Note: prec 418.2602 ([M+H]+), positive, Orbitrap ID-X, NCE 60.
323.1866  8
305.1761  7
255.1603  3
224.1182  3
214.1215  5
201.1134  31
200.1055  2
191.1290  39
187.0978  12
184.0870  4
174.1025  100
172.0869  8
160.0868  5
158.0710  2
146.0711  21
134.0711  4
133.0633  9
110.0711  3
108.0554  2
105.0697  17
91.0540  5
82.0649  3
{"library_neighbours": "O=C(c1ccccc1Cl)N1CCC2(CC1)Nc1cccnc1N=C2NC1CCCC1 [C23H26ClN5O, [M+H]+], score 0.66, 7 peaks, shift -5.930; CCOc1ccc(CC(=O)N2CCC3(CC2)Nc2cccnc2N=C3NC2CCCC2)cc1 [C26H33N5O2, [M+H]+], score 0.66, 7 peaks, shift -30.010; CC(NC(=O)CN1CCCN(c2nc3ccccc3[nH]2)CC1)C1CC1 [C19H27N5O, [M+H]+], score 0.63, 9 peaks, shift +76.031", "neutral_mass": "417.2529", "formula": "C25H31N5O", "precursor_ion": "C25H32N5O+", "fragments": "201.1134 C11H13N4+; 191.1290 C10H15N4+; 174.1025 C10H12N3+", "diagnostic_ions": "91.0540 = benzyl/tropylium", "rdbe": "13", "smiles": "O=C(CCc1ccccc1)N1CCCC2(C1)Nc1cccnc1N=C2NC1CCCC1"}
